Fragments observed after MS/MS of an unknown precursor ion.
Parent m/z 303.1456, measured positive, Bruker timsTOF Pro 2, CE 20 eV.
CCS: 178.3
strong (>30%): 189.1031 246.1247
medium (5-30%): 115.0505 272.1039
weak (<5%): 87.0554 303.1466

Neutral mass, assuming [M+H]+: 303.1456 - 1.0073 = 302.1383 Da.
Within 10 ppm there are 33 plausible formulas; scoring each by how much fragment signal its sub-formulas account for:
C15H18N4O3 +1.4 ppm, 100%
C10H19ClN8O +4.3 ppm, 97%
C9H19N8O2P +4.8 ppm, 100%
Parsimony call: C15H18N4O3 (+1.4 ppm, RDBE 9) beats C9H19N8O2P, which covers the fragments equally but needs more heteroatom kinds.
Observed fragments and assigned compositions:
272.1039 C14H14N3O3+, loss of methylamine (CH5N)
246.1247 C13H16N3O2+, loss of C2H3NO
189.1031 C11H13N2O+, loss of C4H6N2O2
115.0505 C4H7N2O2+, loss of C11H12N2O
87.0554 C3H7N2O+, loss of C12H12N2O2
With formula C15H18N4O3, the structure that explains the spectrum is CNC(=O)NCC(=O)Nc1ccc(-c2nc(C)c(C)o2)cc1.
